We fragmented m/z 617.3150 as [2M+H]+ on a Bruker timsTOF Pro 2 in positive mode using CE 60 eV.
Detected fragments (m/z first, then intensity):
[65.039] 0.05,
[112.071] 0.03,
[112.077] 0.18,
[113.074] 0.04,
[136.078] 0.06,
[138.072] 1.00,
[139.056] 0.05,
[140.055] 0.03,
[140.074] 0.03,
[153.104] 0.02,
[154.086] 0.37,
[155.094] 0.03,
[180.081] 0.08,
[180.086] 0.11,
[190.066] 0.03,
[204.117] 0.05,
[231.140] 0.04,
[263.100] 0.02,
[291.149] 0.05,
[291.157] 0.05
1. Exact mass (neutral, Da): 308.1536
2. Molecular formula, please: C16H21FN2O3
3. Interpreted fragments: 204.117 C13H15FN+, 180.081 C10H11FNO+, 154.086 C8H12NO2+, 112.077 C6H10NO+, 65.039 C5H5+
4. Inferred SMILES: O=C(CC1CCCCC(=O)N1)NCc1ccc(CO)c(F)c1
